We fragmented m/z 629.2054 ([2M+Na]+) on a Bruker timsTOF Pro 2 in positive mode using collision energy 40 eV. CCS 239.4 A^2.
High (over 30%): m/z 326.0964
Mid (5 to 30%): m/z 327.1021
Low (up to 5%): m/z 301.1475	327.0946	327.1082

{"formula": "C14H16F3NO3"}
